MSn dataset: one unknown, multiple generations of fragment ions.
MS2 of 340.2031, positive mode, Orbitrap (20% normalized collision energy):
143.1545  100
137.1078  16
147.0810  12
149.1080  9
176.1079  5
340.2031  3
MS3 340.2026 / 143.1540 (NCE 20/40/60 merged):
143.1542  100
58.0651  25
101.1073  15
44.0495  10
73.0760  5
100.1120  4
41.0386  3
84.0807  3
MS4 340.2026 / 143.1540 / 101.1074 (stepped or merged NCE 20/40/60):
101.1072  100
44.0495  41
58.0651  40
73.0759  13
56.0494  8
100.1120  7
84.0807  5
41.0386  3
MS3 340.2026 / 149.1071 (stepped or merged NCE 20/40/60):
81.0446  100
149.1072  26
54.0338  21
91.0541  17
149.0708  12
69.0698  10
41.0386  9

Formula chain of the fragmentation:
C17H27FN3O3+, minus C9H8FNO3 gives C8H19N2+, minus C3H6 gives C5H13N2+
C17H27FN3O3+, minus C8H14FNO3 gives C9H13N2+
1. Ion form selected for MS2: [M+H]+
2. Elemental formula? C17H26FN3O3
3. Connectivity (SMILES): COc1cc(F)c(NC(=O)N2CCCN(C(C)C)CC2)cc1OC
